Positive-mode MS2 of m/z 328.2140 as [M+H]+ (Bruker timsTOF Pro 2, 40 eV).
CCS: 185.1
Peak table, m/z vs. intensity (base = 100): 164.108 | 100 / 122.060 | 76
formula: C18H25N5O
smiles: Cc1cc(C(=O)N2CCCC2c2ccc(N)nn2)c(C)n1C(C)C
